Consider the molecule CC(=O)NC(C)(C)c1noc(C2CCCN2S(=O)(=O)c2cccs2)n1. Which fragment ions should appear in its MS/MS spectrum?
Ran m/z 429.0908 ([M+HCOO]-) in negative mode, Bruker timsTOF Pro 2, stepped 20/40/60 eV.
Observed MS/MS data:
| M/Z | I(rel) | annotation |
| ---: | ---: | ---: |
| 82.9952 | 496 | C4H3S- |
| 146.9587 | 999 | C4H3O2S2- |
| 284.0199 | 338 |  |
